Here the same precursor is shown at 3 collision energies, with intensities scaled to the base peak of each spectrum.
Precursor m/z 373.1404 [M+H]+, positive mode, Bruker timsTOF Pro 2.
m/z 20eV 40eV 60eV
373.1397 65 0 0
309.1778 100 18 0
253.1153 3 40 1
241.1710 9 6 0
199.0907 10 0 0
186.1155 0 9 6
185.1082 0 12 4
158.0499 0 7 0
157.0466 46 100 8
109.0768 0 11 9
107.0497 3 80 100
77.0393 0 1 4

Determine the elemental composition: C17H22F2N2O3S
Predicted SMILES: CCCCn1c(S(=O)(=O)Cc2ccc(OC(F)F)cc2)nc(C)c1C
